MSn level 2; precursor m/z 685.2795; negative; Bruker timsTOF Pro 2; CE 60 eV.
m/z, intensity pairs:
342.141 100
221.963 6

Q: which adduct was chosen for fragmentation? [2M-H]-
Give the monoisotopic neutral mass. 343.1445
Anyone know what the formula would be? C17H18FN5O2
